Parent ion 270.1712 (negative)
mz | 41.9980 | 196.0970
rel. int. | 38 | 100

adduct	[M-H]-
formula	C14H25NO4
fragments	196.0970 C10H14NO3-, 41.9980 CNO-
smiles	C1CCCC(C(CC(=O)O)NC(=O)OC(C)(C)C)C1
instrument	Orbitrap ID-X
collision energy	15% (normalized)
